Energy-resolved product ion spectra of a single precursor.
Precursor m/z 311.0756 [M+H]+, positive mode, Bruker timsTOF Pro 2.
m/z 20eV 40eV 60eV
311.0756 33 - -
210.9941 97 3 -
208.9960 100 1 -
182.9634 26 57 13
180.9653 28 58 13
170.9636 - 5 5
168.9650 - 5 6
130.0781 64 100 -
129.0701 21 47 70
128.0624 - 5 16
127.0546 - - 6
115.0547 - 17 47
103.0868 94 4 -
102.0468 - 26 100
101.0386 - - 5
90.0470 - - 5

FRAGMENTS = 208.9960 C10H10Br+, 180.9653 C8H6Br+, 130.0781 C10H10+, 129.0701 C10H9+, 128.0624 C10H8+, 115.0547 C9H7+, 103.0868 C4H11N2O+
FORMULA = C14H19BrN2O
SMILES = CNC(=O)CN(C)CC1(c2ccc(Br)cc2)CC1
